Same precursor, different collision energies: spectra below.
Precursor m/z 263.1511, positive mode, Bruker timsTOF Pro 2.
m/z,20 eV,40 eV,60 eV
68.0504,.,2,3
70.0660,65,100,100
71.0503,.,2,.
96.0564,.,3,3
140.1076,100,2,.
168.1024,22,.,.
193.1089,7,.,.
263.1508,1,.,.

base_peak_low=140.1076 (C8H14NO+); base_peak_high=70.0660 (C4H8N+)
Adduct: [M+H]+
Fragments: 168.1024 C9H14NO2+; 140.1076 C8H14NO+; 70.0660 C4H8N+
Formula: C13H18N4O2
Smiles: CCCC(=O)N1CCCC1C(=O)Nc1cnccn1
Name: 1-butanoyl-N-(pyrazin-2-yl)pyrrolidine-2-carboxamide
